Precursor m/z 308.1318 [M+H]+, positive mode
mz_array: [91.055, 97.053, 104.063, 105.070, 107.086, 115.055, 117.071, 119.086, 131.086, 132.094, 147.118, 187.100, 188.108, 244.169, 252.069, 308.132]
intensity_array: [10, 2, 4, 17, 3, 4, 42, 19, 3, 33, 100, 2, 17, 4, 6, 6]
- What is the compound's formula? C16H21NO3S
- Neutral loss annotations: C4H8 (butene) to 252.069
- Identify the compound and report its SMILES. Cc1cc(CS(=O)(=O)Cc2ccc(C(C)(C)C)cc2)on1
- Instrument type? Bruker timsTOF Pro 2
- CE: stepped 20/40/60 eV
- CCS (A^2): 176.4
